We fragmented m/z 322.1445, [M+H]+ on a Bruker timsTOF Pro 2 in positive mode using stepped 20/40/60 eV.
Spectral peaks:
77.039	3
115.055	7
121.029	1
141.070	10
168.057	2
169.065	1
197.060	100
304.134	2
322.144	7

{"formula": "C20H19NO3", "name": "4-ethynyl-1-(2-phenoxybenzoyl)piperidin-4-ol", "smiles": "C#CC1(O)CCN(C(=O)c2ccccc2Oc2ccccc2)CC1"}
